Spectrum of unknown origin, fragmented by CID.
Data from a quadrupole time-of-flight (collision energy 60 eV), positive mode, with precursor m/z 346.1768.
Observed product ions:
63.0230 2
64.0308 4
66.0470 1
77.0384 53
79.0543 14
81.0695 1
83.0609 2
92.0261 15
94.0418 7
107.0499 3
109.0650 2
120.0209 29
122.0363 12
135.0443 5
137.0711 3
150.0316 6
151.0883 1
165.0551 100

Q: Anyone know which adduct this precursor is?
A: [M+H]+
Q: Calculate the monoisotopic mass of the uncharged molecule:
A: 345.1689
Q: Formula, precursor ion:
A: C18H24N3O4+
Q: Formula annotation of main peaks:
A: 165.0551 C9H9O3+; 135.0443 C8H7O2+; 79.0543 C6H7+; 77.0384 C6H5+; 64.0308 C5H4+
Q: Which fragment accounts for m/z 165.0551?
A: C9H9O3+
Q: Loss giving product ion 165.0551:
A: C9H15N3O
Q: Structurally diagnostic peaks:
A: 135.0443 = methylenedioxybenzyl or methoxybenzoyl; 107.0499 = hydroxybenzyl; 77.0384 = phenyl
Q: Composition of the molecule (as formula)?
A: C18H23N3O4
Q: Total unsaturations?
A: 9
Q: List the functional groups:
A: methoxy, secondary amine, benzene ring, pyrazole
Q: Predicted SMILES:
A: COc1cc(CNCC2CCOC2c2ccnn2C)cc2c1OCO2
Q: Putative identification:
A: [(7-methoxy-1,3-dioxaindan-5-yl)methyl]({[(2R,3S)-2-(1-methyl-1H-pyrazol-5-yl)oxolan-3-yl]methyl})amine
